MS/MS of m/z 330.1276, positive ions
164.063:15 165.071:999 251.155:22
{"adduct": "[M+H]+", "candidate_formulas": "C17H19N3O2S (+1.6 ppm), C9H17F6N3O3 (+8.9 ppm), C10H20FN3O8 (-9.5 ppm); 52 CHNOPSFCl formulas within 10 ppm", "formula": "C17H19N3O2S", "smiles": "NS(=O)(=O)N1CCN(C2c3ccccc3-c3ccccc32)CC1", "instrument": "Bruker timsTOF Pro 2", "collision_energy": "stepped 20/40/60 eV", "ccs": "172.0"}
